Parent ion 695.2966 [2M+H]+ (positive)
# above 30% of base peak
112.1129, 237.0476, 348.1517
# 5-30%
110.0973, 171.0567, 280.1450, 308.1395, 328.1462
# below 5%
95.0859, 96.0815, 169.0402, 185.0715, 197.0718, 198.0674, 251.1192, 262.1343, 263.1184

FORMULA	C18H19F2N3O2
FRAGMENTS	348.1517 C18H20F2N3O2+; 308.1395 C18H18N3O2+; 262.1343 C17H16N3+; 112.1129 C7H14N+; 110.0973 C7H12N+
SMILES	O=C(c1c[nH]nc1-c1cccc(OC(F)F)c1)N1CCCC2(CC2)C1
NAME	5-{3-[3-(difluoromethoxy)phenyl]-1H-pyrazole-4-carbonyl}-5-azaspiro[2.5]octane
INSTRUMENT	Bruker timsTOF Pro 2
COLLISION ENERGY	60 eV
CCS	247.0
